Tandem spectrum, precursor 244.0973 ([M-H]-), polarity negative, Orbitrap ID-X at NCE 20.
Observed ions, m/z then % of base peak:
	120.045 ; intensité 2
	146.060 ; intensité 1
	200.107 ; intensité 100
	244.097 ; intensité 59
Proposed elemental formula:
C14H15NO3
Give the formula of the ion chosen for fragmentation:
C14H14NO3-
Give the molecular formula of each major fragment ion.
200.107 C13H14NO-
Structural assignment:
C(=O)(O)c1cccc(C(=O)NC2CC=CCC2)c1
